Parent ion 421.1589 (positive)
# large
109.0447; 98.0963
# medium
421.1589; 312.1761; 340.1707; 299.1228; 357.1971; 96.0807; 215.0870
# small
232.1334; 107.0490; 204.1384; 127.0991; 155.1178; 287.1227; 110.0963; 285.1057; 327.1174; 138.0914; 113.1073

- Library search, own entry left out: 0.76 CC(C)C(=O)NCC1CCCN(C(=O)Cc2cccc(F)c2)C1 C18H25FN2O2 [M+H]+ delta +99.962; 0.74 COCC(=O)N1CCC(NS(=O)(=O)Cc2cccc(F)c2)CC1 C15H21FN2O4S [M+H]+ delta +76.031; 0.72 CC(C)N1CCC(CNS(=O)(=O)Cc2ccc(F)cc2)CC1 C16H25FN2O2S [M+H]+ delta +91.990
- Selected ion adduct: [M+H]+
- Suggest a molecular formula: C21H25FN2O4S
- Interpreted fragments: 299.1228 C14H20FN2O2S+, 232.1334 C14H18NO2+, 109.0447 C7H6F+, 98.0963 C6H12N+, 96.0807 C6H10N+
- Unsaturation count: 10
- Please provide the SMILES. O=C(COc1ccccc1)N1CCC(CNS(=O)(=O)Cc2cccc(F)c2)CC1
- Which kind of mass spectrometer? Orbitrap ID-X
- Collision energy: NCE 30
